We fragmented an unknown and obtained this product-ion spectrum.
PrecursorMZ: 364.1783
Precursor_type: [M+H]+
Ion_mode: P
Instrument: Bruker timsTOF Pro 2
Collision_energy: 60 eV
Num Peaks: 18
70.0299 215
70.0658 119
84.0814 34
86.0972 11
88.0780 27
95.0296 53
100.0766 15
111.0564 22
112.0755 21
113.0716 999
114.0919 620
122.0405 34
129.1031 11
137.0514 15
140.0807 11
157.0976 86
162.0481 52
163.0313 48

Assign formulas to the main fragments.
114.0919 C6H12NO+; 113.0716 C5H9N2O+; 70.0299 C3H4NO+
Formula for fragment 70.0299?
C3H4NO+
Formula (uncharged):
C17H22FN5O3
Annotated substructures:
tertiary amine, urea, benzene ring, morpholine, aryl fluoride
Structural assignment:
CC(NC(=O)NCCN1CCOCC1)c1nc(-c2cccc(F)c2)no1
